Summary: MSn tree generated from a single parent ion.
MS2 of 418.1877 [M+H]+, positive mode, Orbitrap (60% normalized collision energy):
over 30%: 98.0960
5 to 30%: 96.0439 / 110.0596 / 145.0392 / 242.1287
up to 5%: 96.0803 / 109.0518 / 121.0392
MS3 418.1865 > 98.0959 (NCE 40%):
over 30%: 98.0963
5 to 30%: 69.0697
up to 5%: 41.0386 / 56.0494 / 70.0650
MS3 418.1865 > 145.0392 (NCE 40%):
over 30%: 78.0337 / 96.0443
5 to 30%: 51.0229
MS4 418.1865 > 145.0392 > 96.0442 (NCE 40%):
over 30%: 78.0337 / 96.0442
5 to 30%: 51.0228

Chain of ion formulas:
C23H24N5O3+ -(C17H12N4O3)-> C6H12N+
C23H24N5O3+ -(C15H19N3O2)-> C8H5N2O+
Proposed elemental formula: C23H23N5O3
SMILES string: COc1ccc2c(=O)n(CC3CCN(c4cc(=O)n5ccccc5n4)CC3)cnc2c1
Exam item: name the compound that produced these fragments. 7-methoxy-3-[(1-{4-oxo-4H-pyrido[1,2-a]pyrimidin-2-yl}piperidin-4-yl)methyl]-3,4-dihydroquinazolin-4-one
